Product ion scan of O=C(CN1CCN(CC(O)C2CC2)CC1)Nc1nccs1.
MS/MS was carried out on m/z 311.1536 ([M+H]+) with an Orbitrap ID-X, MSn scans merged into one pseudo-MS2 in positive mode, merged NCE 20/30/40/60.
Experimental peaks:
• 183.149;100 "C10H19N2O+"
• 311.154;45 "C14H23N4O2S+"
• 165.139;32 "C10H17N2+"
• 58.065;14 "C3H8N+"
• 98.084;14 "C5H10N2+"
• 97.076;11 "C5H9N2+"
• 70.065;9 "C4H8N+"
• 293.143;9 "C14H21N4OS+"
